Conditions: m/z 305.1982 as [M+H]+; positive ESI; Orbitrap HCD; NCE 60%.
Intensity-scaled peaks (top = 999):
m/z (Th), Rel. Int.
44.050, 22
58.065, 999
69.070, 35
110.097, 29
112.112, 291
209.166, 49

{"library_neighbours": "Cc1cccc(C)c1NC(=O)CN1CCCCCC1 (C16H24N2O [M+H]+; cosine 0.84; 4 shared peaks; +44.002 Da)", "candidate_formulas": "C13H25FN4O3 (-0.5 ppm), C9H24N10S (+1.0 ppm), C15H29ClN2O2 (-2.7 ppm), C16H24N4O2 (+3.3 ppm), C16H32OS2 (+4.8 ppm); 6 CHNOPSFCl formulas within 5 ppm", "formula": "C16H24N4O2", "smiles": "CN1CC(CN2CCCC(COc3ncccn3)C2)CC1=O"}
